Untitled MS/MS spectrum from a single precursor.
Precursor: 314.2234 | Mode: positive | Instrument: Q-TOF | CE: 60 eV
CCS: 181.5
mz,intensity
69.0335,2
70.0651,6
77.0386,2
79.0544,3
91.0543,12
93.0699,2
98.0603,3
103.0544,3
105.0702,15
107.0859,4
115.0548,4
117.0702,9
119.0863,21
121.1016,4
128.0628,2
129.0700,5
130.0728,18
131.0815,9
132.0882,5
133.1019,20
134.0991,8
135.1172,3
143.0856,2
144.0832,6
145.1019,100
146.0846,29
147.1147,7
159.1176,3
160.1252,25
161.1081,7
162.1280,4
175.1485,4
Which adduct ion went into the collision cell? [M+H]+. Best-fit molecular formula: C19H27N3O. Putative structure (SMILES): Cc1cc(C(C)(C)C)cc(C)c1Cc1noc(C2CCNC2)n1.
